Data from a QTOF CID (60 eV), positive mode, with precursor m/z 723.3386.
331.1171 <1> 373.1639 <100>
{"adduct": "[2M+Na]+", "formula": "C20H22N4O2", "precursor_ion": "C40H44N8NaO4+", "smiles": "CCCOc1nc(C(=O)Nc2cc3n(n2)CCCC3)cc2ccccc12", "name": "1-propoxy-N-{4H,5H,6H,7H-pyrazolo[1,5-a]pyridin-2-yl}isoquinoline-3-carboxamide"}
